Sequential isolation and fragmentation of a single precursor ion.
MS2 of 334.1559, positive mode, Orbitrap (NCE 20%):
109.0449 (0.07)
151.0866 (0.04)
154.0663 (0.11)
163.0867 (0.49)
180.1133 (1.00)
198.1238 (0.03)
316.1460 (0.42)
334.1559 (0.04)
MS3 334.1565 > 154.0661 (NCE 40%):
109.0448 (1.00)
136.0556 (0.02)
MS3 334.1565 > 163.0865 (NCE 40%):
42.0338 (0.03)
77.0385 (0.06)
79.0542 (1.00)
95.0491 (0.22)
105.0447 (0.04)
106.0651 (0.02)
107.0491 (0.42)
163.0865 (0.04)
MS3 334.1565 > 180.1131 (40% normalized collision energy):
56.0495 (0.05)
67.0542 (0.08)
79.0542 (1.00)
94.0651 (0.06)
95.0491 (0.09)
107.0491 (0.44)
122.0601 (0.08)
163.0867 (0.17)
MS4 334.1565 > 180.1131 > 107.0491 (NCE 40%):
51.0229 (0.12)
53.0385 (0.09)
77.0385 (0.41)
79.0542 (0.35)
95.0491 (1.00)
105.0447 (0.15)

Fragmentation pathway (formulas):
C17H21FN3O3+ -(C9H12N2O2)-> C8H9FNO+
C17H21FN3O3+ -(C8H10FNO2)-> C9H11N2O+
C17H21FN3O3+ -(C8H7FO2)-> C9H14N3O+
ADDUCT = [M+H]+
FORMULA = C17H20FN3O3
SMILES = C1(O)CC(c2nc(C)no2)CC1CNC(=O)Cc1ccc(F)cc1
